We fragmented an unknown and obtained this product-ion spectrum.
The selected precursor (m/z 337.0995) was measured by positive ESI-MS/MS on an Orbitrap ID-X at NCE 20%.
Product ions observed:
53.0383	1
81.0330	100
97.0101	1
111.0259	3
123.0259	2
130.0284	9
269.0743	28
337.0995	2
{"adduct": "[M+H]+", "fragments": "269.0743 C15H13N2OS+, 130.0284 C8H4NO+, 111.0259 C6H7S+, 81.0330 C5H5O+", "formula": "C19H16N2O2S", "smiles": "N#Cc1cccc(C(=O)N(CCc2cccs2)Cc2ccco2)c1"}
